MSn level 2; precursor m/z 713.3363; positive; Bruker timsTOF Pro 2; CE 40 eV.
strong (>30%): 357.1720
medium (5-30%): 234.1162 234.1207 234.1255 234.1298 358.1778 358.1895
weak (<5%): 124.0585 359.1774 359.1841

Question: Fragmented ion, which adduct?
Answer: [2M+H]+
Question: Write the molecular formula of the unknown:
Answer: C19H21FN4O2
Question: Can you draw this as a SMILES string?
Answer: C1CN(C(=O)C2CC(=O)N(c3ccccc3F)C2)CCC1c1ccn[nH]1
